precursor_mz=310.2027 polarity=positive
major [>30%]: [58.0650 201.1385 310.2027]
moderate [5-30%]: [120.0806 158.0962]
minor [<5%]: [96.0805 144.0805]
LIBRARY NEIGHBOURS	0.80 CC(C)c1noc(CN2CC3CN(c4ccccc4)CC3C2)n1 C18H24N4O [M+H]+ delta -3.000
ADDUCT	[M+H]+
CANDIDATE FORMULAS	C18H23N5 (+0.3 ppm), C15H32FNS2 (-1.9 ppm), C10H27N7O2S (+2.4 ppm); 6 CHNOPSFCl formulas within 5 ppm
FORMULA	C18H23N5
PRECURSOR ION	C18H24N5+
FRAGMENTS	201.1385 C13H17N2+; 120.0806 C8H10N+; 58.0650 C3H8N+
SMILES	N1(Cc2nnc3n2CCC3)CC2CN(c3ccccc3)CC2C1
NAME	2-phenyl-5-({5H,6H,7H-pyrrolo[2,1-c][1,2,4]triazol-3-yl}methyl)-octahydropyrrolo[3,4-c]pyrrole
INSTRUMENT	Orbitrap ID-X
COLLISION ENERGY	NCE 20/30/60 merged
